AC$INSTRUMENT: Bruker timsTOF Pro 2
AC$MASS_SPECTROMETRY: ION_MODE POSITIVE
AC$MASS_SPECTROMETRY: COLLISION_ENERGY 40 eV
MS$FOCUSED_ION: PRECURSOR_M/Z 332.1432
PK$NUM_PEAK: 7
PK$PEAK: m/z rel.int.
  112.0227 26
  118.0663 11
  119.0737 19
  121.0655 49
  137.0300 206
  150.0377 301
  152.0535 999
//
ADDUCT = [M+H]+
FORMULA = C17H21N3O2S
SMILES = C1CC1C(NC(=O)NC(C)c1cccc(O)c1)c1nc(C)cs1
NAME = 3-[cyclopropyl(4-methyl-1,3-thiazol-2-yl)methyl]-1-[(1S)-1-(3-hydroxyphenyl)ethyl]urea
